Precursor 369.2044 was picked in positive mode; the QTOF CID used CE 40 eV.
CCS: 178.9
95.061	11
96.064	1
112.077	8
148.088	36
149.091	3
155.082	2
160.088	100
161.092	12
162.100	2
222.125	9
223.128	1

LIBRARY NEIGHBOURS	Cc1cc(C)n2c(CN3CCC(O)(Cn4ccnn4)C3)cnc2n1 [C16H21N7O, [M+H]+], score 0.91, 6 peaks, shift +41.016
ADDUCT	[M+H]+
FORMULA	C19H24N6O2
PRECURSOR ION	C19H25N6O2+
SMILES	Cc1cc(C)n2c(CN3CCOC(C)C3c3nc(C4CC4)no3)cnc2n1
